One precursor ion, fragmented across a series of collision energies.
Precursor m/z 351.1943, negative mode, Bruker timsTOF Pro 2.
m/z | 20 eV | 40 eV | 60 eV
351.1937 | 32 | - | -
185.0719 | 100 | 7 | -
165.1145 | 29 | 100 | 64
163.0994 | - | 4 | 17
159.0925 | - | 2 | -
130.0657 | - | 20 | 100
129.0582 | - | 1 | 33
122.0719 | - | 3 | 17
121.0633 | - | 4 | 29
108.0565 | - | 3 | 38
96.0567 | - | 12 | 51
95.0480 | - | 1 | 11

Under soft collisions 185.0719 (C11H9N2O-) leads; under hard collisions 130.0657 (C9H8N-) leads.
Identify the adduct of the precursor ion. [M-H]-
MS2 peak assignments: 185.0719 C11H9N2O-; 165.1145 C8H13N4-; 163.0994 C8H11N4-; 130.0657 C9H8N-; 129.0582 C9H7N-; 122.0719 C6H8N3-; 108.0565 C5H6N3-; 96.0567 C4H6N3-
What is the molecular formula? C19H24N6O
Structure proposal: Cc1cc(N2CCN(C(=O)NCCc3cc4ccccc4[nH]3)CC2)n[nH]1
